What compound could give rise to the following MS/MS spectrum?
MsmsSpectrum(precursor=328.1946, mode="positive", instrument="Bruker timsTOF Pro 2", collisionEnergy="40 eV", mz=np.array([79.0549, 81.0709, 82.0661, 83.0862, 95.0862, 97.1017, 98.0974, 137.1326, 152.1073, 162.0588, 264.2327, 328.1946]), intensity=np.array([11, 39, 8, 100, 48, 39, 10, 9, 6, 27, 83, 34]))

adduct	[M+H]+
neutral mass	327.1868
precursor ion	C17H30NO3S+
neutral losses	O2S (sulfur dioxide) to 264.2327
formula	C17H29NO3S
rdbe	4
smiles	CCC(CC1CCCCC1)C(=O)N1CC(C2CS(=O)(=O)C2)C1
name	3-{1-[2-(cyclohexylmethyl)butanoyl]azetidin-3-yl}-1lambda6-thietane-1,1-dione
